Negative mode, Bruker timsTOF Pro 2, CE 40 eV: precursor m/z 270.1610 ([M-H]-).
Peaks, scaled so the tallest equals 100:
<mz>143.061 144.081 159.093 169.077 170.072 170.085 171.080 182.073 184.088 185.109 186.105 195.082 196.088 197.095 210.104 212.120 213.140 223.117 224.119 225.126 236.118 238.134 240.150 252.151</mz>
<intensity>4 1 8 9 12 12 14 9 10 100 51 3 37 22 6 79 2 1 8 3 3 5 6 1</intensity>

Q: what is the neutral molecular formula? C16H21N3O
Structural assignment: CC(C)c1ccc2ncnc(NC3CC(CO)C3)c2c1
